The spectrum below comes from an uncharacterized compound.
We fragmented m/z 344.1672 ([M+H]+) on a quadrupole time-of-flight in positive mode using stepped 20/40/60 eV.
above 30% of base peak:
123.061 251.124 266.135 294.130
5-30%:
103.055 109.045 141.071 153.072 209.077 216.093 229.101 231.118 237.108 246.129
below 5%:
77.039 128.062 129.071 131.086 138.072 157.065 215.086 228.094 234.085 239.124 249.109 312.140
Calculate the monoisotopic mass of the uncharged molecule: 343.1584. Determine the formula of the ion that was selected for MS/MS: C20H23FNO3+. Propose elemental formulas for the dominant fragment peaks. 294.130 C19H17FNO+; 266.135 C18H17FN+; 153.072 C9H10FO+; 123.061 C8H8F+; 109.045 C7H6F+. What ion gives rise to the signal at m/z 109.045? C7H6F+. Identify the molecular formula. C20H22FNO3. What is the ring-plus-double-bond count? 10. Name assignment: N-{[4-fluoro-3-(methoxymethyl)phenyl]methyl}-2-hydroxy-1,2,3,4-tetrahydronaphthalene-2-carboxamide. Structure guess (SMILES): COCc1cc(CNC(=O)C2(O)CCc3ccccc3C2)ccc1F.
